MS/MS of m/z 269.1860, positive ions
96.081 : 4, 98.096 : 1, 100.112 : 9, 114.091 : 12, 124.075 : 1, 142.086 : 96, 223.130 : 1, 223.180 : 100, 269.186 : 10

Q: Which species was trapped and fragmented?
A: [M+H]+
Q: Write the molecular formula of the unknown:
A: C14H24N2O3
Q: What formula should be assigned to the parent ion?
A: C14H25N2O3+
Q: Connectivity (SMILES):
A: CC1CCN(C(=O)CN2CCCC2(C)C(=O)O)CC1
Q: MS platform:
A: Orbitrap ID-X
Q: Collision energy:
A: NCE 30%
